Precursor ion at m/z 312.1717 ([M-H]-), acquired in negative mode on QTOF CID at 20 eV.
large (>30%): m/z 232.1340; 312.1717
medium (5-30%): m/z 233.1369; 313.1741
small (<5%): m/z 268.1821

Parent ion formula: C18H22N3O2-
Give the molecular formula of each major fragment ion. 268.1821 C17H22N3-; 232.1340 C14H18NO2-
Formula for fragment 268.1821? C17H22N3-
Provide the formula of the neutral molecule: C18H23N3O2
Q: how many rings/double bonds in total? 9
Annotated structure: O=C(O)CC(c1ccccc1)C1CCN(Cc2cc[nH]n2)CC1
State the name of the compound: 3-phenyl-3-{1-[(1H-pyrazol-3-yl)methyl]piperidin-4-yl}propanoic acid
